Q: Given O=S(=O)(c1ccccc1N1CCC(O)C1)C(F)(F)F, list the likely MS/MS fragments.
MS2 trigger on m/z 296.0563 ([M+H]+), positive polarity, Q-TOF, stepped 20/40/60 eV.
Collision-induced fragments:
strong (>30%): 104.0498 [C7H6N+] 106.0654 [C7H8N+] 144.0812 [C10H10N+] 145.0884 [C10H11N+] 278.0459 [C11H11F3NO2S+] 296.0566 [C11H13F3NO3S+]
medium (5-30%): 77.0385 [C6H5+] 117.0629 118.0655 [C8H8N+]
weak (<5%): 79.0541 [C6H7+] 91.0548 92.0617 115.0544 [C9H7+] 127.0553 130.0656 [C9H8N+] 135.0680 [C8H9NO+] 143.0729 [C10H9N+]
